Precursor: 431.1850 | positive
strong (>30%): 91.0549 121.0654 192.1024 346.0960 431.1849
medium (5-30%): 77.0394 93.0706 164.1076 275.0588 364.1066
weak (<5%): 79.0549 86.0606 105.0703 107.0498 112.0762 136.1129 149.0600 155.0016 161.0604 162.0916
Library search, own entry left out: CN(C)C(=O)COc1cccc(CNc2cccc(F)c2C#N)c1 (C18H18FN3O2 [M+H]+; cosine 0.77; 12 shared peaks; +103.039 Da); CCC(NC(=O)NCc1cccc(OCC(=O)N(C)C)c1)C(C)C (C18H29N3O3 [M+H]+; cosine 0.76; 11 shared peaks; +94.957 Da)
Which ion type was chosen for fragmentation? [M+H]+
Which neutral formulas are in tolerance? C22H27ClN4O3 (+1.3 ppm), C16H28F6O6 (-3.0 ppm), C17H28Cl2N8O (+3.3 ppm), C12H24F2N8O7 (+9.6 ppm); 165 CHNOPSFCl formulas within 10 ppm
Based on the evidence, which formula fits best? C22H27ClN4O3
Determine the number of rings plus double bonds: 11
Predicted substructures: amide, benzene ring, pyridine, piperidine, aryl chloride
Q: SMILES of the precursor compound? c1(CNc2ncc(C(=O)N3CCCCC3)cc2Cl)cccc(OCC(=O)N(C)C)c1
MS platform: Bruker timsTOF Pro 2
Energy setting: 20/40/60 eV combined
CCS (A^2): 199.8
